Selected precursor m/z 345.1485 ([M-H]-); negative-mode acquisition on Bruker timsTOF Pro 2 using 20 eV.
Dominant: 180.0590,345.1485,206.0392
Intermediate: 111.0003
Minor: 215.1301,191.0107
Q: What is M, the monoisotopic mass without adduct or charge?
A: 346.1560
Q: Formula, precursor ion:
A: C18H22ClN4O-
Q: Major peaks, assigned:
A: 215.1301 C12H15N4-, 206.0392 C11H9ClNO-, 180.0590 C10H11ClN-, 111.0003 C6H4Cl-
Q: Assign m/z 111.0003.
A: C6H4Cl-
Q: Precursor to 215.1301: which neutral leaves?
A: C6H7ClO
Q: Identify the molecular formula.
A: C18H23ClN4O
Q: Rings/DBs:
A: 9
Q: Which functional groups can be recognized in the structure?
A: urea, benzene ring, pyrazole, aryl chloride
Q: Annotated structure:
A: Cc1nn(C)cc1C(C)NC(=O)NC(c1ccc(Cl)cc1)C1CC1
